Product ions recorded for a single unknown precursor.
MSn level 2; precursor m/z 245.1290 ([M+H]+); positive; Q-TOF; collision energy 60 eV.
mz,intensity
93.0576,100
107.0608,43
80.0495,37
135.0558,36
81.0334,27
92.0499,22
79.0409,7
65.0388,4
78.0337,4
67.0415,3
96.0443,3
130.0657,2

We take [M+H]+, so the intact neutral weighs 245.1290 - 1.0073 = 244.1217 Da.
10 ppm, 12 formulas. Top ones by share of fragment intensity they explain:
C7H16N8S -0.6 ppm, 72%
C14H16N2O2 +2.2 ppm, 95%
C11H17FN2O3 -2.4 ppm, 81%
C7H13FN8O +8.6 ppm, 97%
Fragment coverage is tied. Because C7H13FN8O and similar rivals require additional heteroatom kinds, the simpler C14H16N2O2 is chosen (+2.2 ppm; RDBE 8).
Here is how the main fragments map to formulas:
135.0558 C7H7N2O+, loss of C7H10O
107.0608 C6H7N2+, loss of C8H10O2
93.0576 C6H7N+, loss of C8H10NO2
92.0499 C6H6N+, loss of C8H11NO2
81.0334 C5H5O+, loss of C9H12N2O
80.0495 C5H6N+, loss of C9H11NO2
79.0409 C5H5N+, loss of C9H12NO2
The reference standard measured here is N-[(furan-2-yl)methyl]-N-[(pyridin-3-yl)methyl]propanamide, C14H16N2O2, CCC(=O)N(Cc1cccnc1)Cc1ccco1.
